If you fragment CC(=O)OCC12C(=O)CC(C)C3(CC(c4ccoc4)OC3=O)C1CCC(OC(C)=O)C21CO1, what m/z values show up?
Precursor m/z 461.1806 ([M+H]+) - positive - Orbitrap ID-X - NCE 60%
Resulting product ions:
[
- (67.0540; 40) "C5H7+"
- (69.0332; 37) "C4H5O+"
- (81.0333; 100) "C5H5O+"
- (91.0541; 34) "C7H7+"
- (95.0490; 66) "C6H7O+"
- (105.0697; 37) "C8H9+"
- (117.0698; 32) "C9H9+"
- (129.0698; 36) "C10H9+"
- (133.0648; 47) "C9H9O+"
- (143.0856; 59) "C11H11+"
- (155.0856; 41)
- (167.0859; 31)
- (169.1016; 43)
- (171.0808; 31) "C12H11O+"
- (183.0810; 54) "C13H11O+"
- (185.0965; 30) "C13H13O+"
]
